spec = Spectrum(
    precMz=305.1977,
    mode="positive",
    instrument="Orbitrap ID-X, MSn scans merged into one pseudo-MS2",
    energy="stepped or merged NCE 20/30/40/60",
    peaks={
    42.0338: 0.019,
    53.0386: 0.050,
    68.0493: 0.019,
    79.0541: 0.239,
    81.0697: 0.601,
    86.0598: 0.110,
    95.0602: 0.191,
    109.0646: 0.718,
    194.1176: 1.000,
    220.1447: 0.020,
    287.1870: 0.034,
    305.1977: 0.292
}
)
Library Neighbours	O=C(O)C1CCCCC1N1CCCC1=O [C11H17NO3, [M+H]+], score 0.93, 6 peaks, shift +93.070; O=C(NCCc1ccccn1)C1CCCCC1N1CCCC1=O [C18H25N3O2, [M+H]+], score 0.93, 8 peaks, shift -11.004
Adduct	[M+H]+
Candidate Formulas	C16H24N4O2 (+1.6 ppm), C14H29N2O3P (-3.8 ppm), C11H25ClN8 (+4.4 ppm); 7 CHNOPSFCl formulas within 5 ppm
Formula	C16H24N4O2
Rdbe	7
Name	rac-(1R,2S)-N-[(1-methyl-1H-imidazol-4-yl)methyl]-2-(2-oxopyrrolidin-1-yl)cyclohexane-1-carboxamide
Smiles	Cn1cnc(CNC(=O)C2CCCCC2N2CCCC2=O)c1
